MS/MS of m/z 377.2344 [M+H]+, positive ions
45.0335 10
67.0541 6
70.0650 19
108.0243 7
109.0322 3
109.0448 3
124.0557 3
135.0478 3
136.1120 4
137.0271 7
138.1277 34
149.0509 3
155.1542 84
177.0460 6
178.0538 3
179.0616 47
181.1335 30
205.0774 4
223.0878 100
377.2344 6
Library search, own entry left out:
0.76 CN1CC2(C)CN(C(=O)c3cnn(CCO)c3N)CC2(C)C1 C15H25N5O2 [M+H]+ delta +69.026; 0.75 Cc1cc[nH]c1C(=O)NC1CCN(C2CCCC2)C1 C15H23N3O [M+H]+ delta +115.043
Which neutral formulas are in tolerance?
C20H37FOS2 (+0.4 ppm), C20H29FN4O2 (-0.9 ppm), C17H30F2N4O3 (-3.9 ppm); 19 CHNOPSFCl formulas within 5 ppm
Molecular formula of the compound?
C20H29FN4O2
Major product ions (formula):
223.0878 C11H12FN2O2+, 179.0616 C9H8FN2O+, 155.1542 C9H19N2+
Compound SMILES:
O=C(Nc1cc(F)cc(N2CCOCC2)c1)N1CCC(C2CCCN2)CC1
Instrument:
Orbitrap ID-X, MSn scans merged into one pseudo-MS2
Collision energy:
merged NCE 20/30/40/60
